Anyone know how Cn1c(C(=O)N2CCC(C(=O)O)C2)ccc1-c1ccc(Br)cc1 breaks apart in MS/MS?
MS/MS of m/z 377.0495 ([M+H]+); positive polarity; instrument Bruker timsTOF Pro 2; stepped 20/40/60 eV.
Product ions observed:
strong (>30%): 261.986 192.965
medium (5-30%): 377.049 142.051
weak (<5%): 154.065 183.068
